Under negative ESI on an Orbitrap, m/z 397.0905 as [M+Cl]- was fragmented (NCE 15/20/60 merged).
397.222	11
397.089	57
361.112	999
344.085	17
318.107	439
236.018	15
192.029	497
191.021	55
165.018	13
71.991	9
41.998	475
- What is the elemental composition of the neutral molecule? C17H19FN4O2S
- To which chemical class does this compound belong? Organoheterocyclic compounds > Thiophenes > Thiophene carboxylic acids and derivatives
- In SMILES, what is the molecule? c1ccc(F)cc1-c1cc(NC(N)=O)c(C(=O)NC2CCCNC2)s1
